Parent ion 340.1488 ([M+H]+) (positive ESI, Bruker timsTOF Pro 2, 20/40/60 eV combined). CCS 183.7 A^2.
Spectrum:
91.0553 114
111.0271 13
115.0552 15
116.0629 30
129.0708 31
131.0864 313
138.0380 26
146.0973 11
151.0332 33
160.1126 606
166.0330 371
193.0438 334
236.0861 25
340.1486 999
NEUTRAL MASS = 339.1405
FRAGMENTS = 193.0438 C9H9N2OS+, 160.1126 C11H14N+, 151.0332 C7H7N2S+, 131.0864 C10H11+, 91.0553 C7H7+
DIAGNOSTIC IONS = 91.0553 = benzyl/tropylium
FORMULA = C19H21N3OS
GROUPS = tertiary amine; benzene ring; thiophene; pyrimidine
SMILES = Cc1sc2nc(CN3Cc4ccccc4CC3C)[nH]c(=O)c2c1C
